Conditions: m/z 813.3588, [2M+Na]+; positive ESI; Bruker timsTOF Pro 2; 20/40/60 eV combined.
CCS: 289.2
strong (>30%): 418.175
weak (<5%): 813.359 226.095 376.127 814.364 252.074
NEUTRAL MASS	395.1845
FRAGMENTS	418.175 C22H25N3NaO4+; 376.127 C19H19N3NaO4+; 226.095 C11H13N3NaO+
FORMULA	C22H25N3O4
RDBE	12
NAME	4-methoxy-N-[1-(1-oxo-1,2-dihydrophthalazin-2-yl)propan-2-yl]-2-(propan-2-yloxy)benzamide
SMILES	COc1ccc(C(=O)NC(C)Cn2ncc3ccccc3c2=O)c(OC(C)C)c1
